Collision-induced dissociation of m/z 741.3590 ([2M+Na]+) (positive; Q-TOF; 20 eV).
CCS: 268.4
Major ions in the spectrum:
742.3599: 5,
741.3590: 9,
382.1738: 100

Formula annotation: C19H25N3O4
